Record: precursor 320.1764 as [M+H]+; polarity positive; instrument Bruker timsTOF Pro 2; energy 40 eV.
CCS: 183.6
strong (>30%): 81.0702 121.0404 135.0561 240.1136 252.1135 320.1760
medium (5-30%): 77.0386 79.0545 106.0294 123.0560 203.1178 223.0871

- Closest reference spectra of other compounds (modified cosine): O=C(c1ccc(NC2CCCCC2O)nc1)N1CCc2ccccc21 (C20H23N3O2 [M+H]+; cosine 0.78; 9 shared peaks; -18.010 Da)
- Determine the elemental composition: C20H21N3O
- Structural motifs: amide, benzene ring, pyridine, piperidine, pyrrolidine
- Give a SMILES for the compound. O=C(c1ccc(N2CC3CCC2C3)nc1)N1CCc2ccccc21
